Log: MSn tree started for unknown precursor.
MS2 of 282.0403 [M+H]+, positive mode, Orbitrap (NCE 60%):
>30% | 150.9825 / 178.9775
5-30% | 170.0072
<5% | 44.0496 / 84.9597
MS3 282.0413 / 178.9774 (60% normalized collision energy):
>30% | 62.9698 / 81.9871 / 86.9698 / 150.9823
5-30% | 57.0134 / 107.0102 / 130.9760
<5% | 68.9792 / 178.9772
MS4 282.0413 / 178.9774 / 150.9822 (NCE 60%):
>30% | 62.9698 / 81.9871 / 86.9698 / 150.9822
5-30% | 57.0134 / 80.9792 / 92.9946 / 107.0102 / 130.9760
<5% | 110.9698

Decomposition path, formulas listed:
C10H11F3NO3S+, minus C4H9NO2 gives C6H2F3OS+, minus CO gives C5H2F3S+
1. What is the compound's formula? C10H10F3NO3S
2. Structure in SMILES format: CN(CCC(=O)O)C(=O)c1ccsc1C(F)(F)F
